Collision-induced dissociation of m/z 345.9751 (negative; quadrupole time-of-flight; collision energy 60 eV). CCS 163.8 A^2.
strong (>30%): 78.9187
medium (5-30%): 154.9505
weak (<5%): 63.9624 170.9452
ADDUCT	[M-H]-
FORMULA	C12H14BrNO4S
PRECURSOR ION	C12H13BrNO4S-
SMILES	CC1CCN(S(=O)(=O)c2cc(Br)ccc2C(=O)O)C1
